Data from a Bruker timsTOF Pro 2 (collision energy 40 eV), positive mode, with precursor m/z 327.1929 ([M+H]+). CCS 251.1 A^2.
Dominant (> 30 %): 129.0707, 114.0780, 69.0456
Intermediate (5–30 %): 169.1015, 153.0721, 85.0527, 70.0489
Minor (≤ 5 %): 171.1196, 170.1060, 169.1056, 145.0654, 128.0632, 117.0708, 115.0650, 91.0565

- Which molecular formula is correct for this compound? C17H22N6O
- Annotated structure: Cn1nnc(CNC(=O)NC2C3CCC2Cc2ccccc2C3)n1
